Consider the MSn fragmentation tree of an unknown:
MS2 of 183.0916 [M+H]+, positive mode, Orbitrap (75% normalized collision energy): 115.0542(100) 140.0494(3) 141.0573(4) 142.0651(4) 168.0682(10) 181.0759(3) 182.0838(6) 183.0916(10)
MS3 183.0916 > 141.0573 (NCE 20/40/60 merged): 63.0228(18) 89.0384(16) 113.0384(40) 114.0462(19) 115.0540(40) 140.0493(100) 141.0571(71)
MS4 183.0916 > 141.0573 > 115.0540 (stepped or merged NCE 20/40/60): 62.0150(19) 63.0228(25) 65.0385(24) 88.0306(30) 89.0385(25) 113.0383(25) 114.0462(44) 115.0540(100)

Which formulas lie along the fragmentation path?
C12H11N2+ -(C2H4N)-> C10H7N+ -(CN)-> C9H7+
- What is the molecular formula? C12H10N2
- Identify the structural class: Alkaloids and derivatives / Harmala alkaloids
- Biosynthetic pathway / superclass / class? Alkaloids; Tryptophan alkaloids
- SMILES: Cc1nccc2c1[nH]c1ccccc12
- What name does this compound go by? Harman
